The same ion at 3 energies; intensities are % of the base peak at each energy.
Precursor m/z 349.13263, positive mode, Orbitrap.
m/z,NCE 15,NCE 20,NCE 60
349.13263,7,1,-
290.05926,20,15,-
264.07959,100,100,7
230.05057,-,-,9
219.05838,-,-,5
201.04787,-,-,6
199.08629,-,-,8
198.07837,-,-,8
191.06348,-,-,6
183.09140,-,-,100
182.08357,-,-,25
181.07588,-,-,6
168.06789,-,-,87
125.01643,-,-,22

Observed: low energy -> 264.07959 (C12H14N3O2S+) base peak; high energy -> 183.09140 (C12H11N2+) base peak.
Which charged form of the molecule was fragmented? [M+H]+. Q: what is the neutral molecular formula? C16H20N4O3S. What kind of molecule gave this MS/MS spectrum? Pyridines and derivatives / Pyridinesulfonamides. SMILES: Cc1cccc(Nc2ccncc2S(=O)(=O)NC(=O)NC(C)C)c1. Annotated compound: Torasemide.
